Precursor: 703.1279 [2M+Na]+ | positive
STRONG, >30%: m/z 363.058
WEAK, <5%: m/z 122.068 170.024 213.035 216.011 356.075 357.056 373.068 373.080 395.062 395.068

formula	C15H14F2N2O3S
precursor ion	C30H28F4N4NaO6S2+
smiles	O=S(=O)(Nc1cc(C)ccc1F)c1ccc(F)c(NC(C)=O)c1
name	N-{2-fluoro-5-[(2-fluoro-5-methylphenyl)sulfamoyl]phenyl}acetamide
instrument	Bruker timsTOF Pro 2
collision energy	20/40/60 eV combined
ccs	249.0
